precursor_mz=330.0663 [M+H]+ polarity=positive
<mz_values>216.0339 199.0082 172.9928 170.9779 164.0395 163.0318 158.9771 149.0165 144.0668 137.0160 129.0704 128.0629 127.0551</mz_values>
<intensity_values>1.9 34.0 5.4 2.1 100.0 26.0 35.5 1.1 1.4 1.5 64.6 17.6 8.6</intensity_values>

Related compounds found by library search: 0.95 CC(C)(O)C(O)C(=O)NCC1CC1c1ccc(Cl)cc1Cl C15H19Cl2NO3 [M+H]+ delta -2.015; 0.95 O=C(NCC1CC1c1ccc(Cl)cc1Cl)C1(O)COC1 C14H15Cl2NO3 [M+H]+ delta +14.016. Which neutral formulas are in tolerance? C15H17Cl2NO3 (+1.4 ppm), C12H16N3O4PS (-2.7 ppm), C9H18Cl2N5O2P (+4.6 ppm); 84 CHNOPSFCl formulas within 10 ppm. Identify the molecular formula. C15H17Cl2NO3. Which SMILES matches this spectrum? O=C(NCC1CC1c1ccc(Cl)cc1Cl)C1(O)CCOC1. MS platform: Bruker timsTOF Pro 2. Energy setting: 40 eV. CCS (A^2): 174.4.
